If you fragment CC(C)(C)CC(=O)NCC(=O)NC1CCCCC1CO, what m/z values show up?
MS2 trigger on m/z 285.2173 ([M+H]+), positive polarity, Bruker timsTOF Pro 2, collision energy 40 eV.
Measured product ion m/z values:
67.055:12 71.086:8 76.039:3 93.070:6 95.086:100 99.081:42 112.113:37 128.109:4 130.123:22 150.104:3 155.118:7 169.134:20
